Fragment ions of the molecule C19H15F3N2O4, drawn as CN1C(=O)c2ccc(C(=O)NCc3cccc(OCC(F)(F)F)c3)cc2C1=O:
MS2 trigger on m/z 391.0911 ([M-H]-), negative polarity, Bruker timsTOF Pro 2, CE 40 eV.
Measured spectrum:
{79.000, 33} C2HF2O- / {120.046, 64} C7H6NO- / {135.025, 58} C8H4FO- / {155.031, 36} C8H5F2O- / {160.041, 999} C9H6NO2- / {162.036, 289} C9H5FNO- / {182.042, 31} C9H6F2NO- / {190.031, 34} C10H5FNO2-
